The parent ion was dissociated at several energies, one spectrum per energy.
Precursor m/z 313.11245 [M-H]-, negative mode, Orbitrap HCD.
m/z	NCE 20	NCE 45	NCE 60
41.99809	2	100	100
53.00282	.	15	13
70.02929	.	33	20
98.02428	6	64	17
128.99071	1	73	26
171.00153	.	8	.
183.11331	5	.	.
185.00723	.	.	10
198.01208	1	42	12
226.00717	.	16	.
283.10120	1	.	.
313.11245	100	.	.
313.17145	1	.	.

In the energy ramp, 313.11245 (C15H19ClFN2O2-) starts as the base peak and 41.99809 (CNO-) ends as it.
- What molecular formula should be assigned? C15H20ClFN2O2
- Give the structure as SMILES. O=C(NC(CO)CN1CCCCC1)c1cc(F)cc(Cl)c1
